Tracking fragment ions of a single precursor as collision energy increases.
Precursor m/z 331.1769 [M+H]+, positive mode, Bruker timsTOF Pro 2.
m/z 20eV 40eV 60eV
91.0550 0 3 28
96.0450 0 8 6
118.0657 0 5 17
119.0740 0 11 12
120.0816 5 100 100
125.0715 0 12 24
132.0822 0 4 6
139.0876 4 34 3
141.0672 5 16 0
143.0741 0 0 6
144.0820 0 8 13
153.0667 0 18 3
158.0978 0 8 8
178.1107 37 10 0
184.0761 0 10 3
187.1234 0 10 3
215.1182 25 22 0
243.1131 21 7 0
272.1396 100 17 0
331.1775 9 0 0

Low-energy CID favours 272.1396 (C15H18N3O2+), whereas high-energy CID favours 120.0816 (C8H10N+).
1. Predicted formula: C17H22N4O3
2. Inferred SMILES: c1(CN(CCC(N)=O)c2cccc(C)c2)cc(=O)n(C)c(=O)n1C
